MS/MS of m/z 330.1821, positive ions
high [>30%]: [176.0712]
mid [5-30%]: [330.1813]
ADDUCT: [M+H]+
CANDIDATE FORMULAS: C18H23N3O3 (+2.7 ppm), C15H27ClF3NO (+4.5 ppm), C18H23F4N (-5.6 ppm), C12H24N7O2P (+5.8 ppm); 35 CHNOPSFCl formulas within 10 ppm
FORMULA: C18H23N3O3
SMILES: N(C)(C(=O)c1ccc(CNC(C)=O)cc1)C1CCN(CC=C)C1=O
NAME: 4-(acetamidomethyl)-N-methyl-N-[2-oxo-1-(prop-2-en-1-yl)pyrrolidin-3-yl]benzamide
INSTRUMENT: Bruker timsTOF Pro 2
COLLISION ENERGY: 20 eV
CCS: 185.2
